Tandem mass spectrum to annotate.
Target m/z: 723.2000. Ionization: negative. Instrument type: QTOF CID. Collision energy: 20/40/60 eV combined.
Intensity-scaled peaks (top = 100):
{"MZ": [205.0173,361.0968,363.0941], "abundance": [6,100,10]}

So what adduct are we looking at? [2M-H]-
Best-fit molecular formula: C18H19ClN2O4
Candidate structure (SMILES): O=C(NCC(C(=O)O)C1CCOCC1)c1ccc(Cl)c2cccnc12
